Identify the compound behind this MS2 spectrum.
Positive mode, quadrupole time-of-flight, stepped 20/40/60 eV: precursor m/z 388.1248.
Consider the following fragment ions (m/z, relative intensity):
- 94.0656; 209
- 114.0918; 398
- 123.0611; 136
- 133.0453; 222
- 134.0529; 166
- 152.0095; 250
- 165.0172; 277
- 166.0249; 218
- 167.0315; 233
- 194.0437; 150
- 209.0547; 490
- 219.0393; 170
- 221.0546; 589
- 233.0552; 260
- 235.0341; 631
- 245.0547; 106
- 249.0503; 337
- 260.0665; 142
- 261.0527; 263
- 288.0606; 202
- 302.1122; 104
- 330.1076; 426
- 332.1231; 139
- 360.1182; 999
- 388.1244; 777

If [M+H]+ is correct, the neutral compound is 388.1248 - 1.0073 = 387.1175 Da.
Formula: C18H18FN5O2S, +2.6 ppm, RDBE 12 (one of 128 candidates at 10 ppm).
Fragment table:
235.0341 C11H8FN2OS+, loss of C7H11N3O
219.0393 C11H8FN2S+, loss of C7H11N3O2
209.0547 C10H10FN2S+, loss of C8H9N3O2
194.0437 C10H9FNS+, loss of C8H10N4O2
Substructures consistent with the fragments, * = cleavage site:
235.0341 *C(=O)Nc1nc(-c2ccc(F)cc2)c(C)s1
209.0547 *Nc1nc(-c2ccc(F)cc2)c(C)s1
194.0437 *c1nc(-c2ccc(F)cc2)c(C)s1
Note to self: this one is Cc1sc(NC(=O)c2cn(CC3(C)COC3)nn2)nc1-c1ccc(F)cc1, C18H18FN5O2S.
